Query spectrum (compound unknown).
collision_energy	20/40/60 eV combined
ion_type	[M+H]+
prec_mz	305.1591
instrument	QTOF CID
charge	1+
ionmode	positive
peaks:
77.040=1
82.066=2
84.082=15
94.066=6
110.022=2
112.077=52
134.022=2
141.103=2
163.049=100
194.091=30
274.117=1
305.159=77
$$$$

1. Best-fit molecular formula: C13H19F3N4O
2. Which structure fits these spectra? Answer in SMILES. FC(F)(F)c1nn(C)cc1CN(C)C(=O)C1CCNCC1
